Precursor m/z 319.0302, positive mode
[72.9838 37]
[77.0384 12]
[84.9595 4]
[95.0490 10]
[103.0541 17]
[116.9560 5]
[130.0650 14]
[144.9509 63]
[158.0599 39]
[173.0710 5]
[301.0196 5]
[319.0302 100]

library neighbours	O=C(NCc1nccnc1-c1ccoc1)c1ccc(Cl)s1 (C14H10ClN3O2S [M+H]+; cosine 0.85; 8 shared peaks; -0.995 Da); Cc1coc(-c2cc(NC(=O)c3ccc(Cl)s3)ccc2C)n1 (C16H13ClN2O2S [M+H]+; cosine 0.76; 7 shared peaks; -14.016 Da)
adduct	[M+H]+
formula	C15H11ClN2O2S
neutral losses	H2O (water) to 301.0196
rdbe	11
groups	amide; pyridine; furan; thiophene; aryl chloride
smiles	O=C(NCc1cncc(-c2ccoc2)c1)c1ccc(Cl)s1
instrument	Orbitrap ID-X, MSn scans merged into one pseudo-MS2
collision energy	NCE 20/40/45/60 merged
